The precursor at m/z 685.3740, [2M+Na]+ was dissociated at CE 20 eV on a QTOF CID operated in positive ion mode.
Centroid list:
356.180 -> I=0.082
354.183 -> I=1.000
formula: C15H29N3O3S
